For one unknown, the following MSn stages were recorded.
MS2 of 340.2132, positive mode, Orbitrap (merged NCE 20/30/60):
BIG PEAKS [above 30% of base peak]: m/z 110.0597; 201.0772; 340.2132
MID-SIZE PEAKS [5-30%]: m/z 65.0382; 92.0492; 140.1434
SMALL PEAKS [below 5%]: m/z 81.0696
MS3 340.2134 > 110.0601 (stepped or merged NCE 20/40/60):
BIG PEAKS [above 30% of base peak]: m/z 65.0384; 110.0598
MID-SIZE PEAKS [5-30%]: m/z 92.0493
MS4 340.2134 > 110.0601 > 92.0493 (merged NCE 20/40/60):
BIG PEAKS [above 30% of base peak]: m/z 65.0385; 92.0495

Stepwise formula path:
C19H26N5O+ -(C13H18N4)-> C6H8NO+ -(H2O)-> C6H6N+
- Which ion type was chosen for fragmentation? [M+H]+
- Molecular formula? C19H25N5O
- What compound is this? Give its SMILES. CC1CCN(C(=O)Nc2cnn(Cc3ccccn3)c2)CC12CCC2
- Annotated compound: 9-methyl-N-{1-[(pyridin-2-yl)methyl]-1H-pyrazol-4-yl}-6-azaspiro[3.5]nonane-6-carboxamide
